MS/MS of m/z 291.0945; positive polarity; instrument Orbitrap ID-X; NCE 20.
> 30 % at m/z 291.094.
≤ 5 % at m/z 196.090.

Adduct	[M+H]+
Neutral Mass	290.0871
Candidate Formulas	C10H18N4O2S2 (+0.4 ppm), C7H14ClF3N6O (+0.9 ppm), C12H13F3N2O3 (-2.1 ppm), C7H19FN4O3S2 (-3.6 ppm); 23 CHNOPSFCl formulas within 5 ppm
Formula	C10H18N4O2S2
Smiles	Cc1nsc(N2CCCCC2CNS(C)(=O)=O)n1
